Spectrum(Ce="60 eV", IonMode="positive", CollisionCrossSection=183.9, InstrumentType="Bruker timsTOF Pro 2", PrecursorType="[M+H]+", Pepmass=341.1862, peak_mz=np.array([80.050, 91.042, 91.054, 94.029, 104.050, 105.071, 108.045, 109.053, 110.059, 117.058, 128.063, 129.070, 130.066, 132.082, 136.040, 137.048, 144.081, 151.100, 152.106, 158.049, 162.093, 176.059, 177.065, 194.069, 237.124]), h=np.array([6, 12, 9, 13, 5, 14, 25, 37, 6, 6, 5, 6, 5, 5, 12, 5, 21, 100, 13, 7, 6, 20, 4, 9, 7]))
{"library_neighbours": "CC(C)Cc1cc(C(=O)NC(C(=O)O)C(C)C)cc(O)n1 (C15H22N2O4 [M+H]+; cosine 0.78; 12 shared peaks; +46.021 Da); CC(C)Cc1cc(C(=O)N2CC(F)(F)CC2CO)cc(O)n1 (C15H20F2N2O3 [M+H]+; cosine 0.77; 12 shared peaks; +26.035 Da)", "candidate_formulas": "C20H24N2O3 (+0.7 ppm), C18H26F2N2S (+1.3 ppm), C14H25N6O2P (+3.7 ppm), C18H21FN6 (-6.6 ppm); 43 CHNOPSFCl formulas within 10 ppm", "formula": "C20H24N2O3", "fragments": "176.059 C9H8N2O2+; 151.100 C9H13NO+; 144.081 C10H10N+; 109.053 C6H7NO+; 108.045 C6H6NO+; 105.071 C8H9+; 94.029 C5H4NO+; 91.042 C6H5N+", "groups": "amide; alcohol; benzene ring; pyridine; pyrrolidine", "smiles": "CC(C)Cc1cc(C(=O)N2CC(O)CC2c2ccccc2)cc(O)n1", "name": "4-(4-hydroxy-2-phenylpyrrolidine-1-carbonyl)-6-(2-methylpropyl)pyridin-2-ol"}
